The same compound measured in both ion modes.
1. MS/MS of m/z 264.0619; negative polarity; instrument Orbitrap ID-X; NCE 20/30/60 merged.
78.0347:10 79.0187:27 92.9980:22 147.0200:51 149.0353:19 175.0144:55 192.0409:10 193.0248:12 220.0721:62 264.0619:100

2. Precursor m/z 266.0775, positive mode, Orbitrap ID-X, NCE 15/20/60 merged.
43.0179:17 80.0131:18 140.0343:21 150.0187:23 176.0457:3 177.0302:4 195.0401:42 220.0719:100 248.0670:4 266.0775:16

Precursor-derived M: 265.0692 from 264.0619 as [M-H]-, 265.0702 from 266.0775 as [M+H]+.
So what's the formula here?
C11H11N3O5
Fragment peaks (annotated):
from the [M+H]+ precursor, 248.0670 C11H10N3O4+, 220.0719 C10H10N3O3+, 177.0302 C8H5N2O3+, 80.0131 C4H2NO+, 43.0179 C2H3O+
Structure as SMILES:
Cc1oc2nc[nH]c(=O)c2c1C(=O)NC(C)C(=O)O
